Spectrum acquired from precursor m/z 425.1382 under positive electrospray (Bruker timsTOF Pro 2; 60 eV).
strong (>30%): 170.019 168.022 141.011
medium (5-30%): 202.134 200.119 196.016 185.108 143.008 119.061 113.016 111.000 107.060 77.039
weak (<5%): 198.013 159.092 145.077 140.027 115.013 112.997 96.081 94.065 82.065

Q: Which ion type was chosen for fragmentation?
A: [M+H]+
Q: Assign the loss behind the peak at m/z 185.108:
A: C10H9ClN2O3
Q: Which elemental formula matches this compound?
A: C22H21ClN4O3
Q: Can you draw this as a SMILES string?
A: O=C(CN1C(=O)COc2ccc(Cl)cc21)N1CCC(c2nc3ccccc3[nH]2)CC1
